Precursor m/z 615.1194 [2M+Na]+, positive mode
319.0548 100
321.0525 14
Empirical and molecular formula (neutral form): C13H16N2O2S2. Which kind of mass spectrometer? Bruker timsTOF Pro 2. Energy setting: 20/40/60 eV combined. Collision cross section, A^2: 256.9.
